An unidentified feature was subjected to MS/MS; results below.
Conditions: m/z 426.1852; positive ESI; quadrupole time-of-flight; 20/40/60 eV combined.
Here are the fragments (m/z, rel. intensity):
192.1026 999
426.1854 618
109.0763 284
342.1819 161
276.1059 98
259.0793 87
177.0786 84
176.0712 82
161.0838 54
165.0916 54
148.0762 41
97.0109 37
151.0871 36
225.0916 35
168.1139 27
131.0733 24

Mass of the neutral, [M+H]+ basis: 426.1852 - 1.0073 = 425.1779 Da
Elemental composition C23H27N3O3S (+1.4 ppm, RDBE 12), picked from 135 formulas within 10 ppm.
Peak-by-peak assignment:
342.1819 C19H24N3O3+, loss of C4H4S
276.1059 C15H18NO2S+, loss of C8H10N2O
259.0793 C15H15O2S+, loss of C8H13N3O
192.1026 C11H14NO2+, loss of C12H14N2OS
177.0786 C10H11NO2+, loss of C13H17N2OS
176.0712 C10H10NO2+, loss of C13H18N2OS
109.0763 C6H9N2+, loss of C17H19NO3S
Each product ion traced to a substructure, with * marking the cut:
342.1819 *C1c2cc(OC)c(OC)cc2CCN1C(=O)CCc1cn(C)nc1C
276.1059 *N1CCc2cc(OC)c(OC)cc2C1c1cccs1
259.0793 *CCc1cc(OC)c(OC)cc1C(*)c1cccs1
192.1026 *C1c2cc(OC)c(OC)cc2CCN1*
Verdict: COc1cc2c(cc1OC)C(c1cccs1)N(C(=O)CCc1cn(C)nc1C)CC2 (formula C23H27N3O3S).
Remember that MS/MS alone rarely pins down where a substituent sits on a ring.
